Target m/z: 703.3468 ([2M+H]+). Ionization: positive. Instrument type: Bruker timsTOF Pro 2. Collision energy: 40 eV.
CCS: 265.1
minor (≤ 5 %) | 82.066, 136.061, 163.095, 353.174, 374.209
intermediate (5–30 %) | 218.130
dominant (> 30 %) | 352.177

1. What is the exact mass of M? 351.1695
2. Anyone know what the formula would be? C19H21N5O2
3. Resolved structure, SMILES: O=C(c1n[nH]c2c1CCC2)N1CCC(n2c(=O)[nH]c3ccccc32)CC1
